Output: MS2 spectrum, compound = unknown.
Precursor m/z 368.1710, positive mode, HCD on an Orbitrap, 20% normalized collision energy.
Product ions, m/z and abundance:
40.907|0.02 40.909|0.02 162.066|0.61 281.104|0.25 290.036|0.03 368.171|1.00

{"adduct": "[M+H]+", "precursor_ion": "C19H22N5O3+", "fragments": "281.104 C15H13N4O2+; 162.066 C8H8N3O+", "neutral_losses": "C4H9NO (morpholine) to 281.104", "formula": "C19H21N5O3", "rdbe": "12", "smiles": "Nc1nc(C2CC2)ncc1C(=O)Nc1cccc(C(=O)N2CCOCC2)c1"}
